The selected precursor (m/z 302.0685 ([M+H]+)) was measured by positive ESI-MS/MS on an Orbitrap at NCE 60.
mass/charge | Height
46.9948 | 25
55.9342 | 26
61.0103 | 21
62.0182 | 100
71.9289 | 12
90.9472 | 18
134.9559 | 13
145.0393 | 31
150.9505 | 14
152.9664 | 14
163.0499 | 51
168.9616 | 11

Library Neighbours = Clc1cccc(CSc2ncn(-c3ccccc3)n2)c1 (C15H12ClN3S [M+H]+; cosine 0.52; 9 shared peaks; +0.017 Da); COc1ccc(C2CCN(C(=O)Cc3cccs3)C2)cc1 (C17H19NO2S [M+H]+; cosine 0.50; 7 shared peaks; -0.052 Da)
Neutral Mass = 301.0618
Candidate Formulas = C15H12ClN3O2 (-1.9 ppm), C8H8F5N5O2 (+4.7 ppm), C8H17ClFN5S2 (+4.8 ppm); 22 CHNOPSFCl formulas within 5 ppm
Formula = C15H12ClN3O2
Rdbe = 11
